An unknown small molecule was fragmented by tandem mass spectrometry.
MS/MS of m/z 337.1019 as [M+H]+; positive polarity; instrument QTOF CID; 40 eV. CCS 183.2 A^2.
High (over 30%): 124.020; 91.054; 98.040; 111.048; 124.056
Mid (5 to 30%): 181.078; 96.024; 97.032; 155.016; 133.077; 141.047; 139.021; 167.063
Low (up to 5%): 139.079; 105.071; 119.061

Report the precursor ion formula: C16H18FN2O3S+
Loss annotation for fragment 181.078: C7H8O2S
Formula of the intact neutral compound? C16H17FN2O3S
Please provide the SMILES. Cc1ccc(S(=O)(=O)CC(C)NC(=O)c2ccncc2F)cc1
